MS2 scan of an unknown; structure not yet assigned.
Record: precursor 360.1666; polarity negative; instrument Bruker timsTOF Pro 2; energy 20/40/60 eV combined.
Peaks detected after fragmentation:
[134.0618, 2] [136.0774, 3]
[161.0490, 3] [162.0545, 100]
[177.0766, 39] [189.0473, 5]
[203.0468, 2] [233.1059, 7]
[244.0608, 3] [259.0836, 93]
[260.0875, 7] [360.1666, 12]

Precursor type [M-H]-; M(neutral) = 360.1666 + 1.0073 = 361.1739 Da.
52 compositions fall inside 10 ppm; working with C17H23N5O4 (-3.1 ppm; RDBE 9).
Main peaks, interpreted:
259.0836 C12H11N4O3-, loss of C5H11NO
233.1059 C11H13N4O2-, loss of C6H9NO2
177.0766 C8H9N4O-, loss of C9H13NO3
162.0545 C9H8NO2-, loss of C8H14N4O2
Product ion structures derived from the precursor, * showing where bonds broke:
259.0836 *C(=O)CCC(=O)Nc1ccc2c(n1)n(C)c(=O)n2C
233.1059 *CCC(=O)Nc1ccc2c(n1)n(C)c(=O)n2C
177.0766 *Nc1ccc2c(n1)n(C)c(=O)n2C
Assigned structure Cn1c(=O)n(C)c2nc(NC(=O)CCC(=O)N3CCCC3CO)ccc21; molecular formula C17H23N5O4.
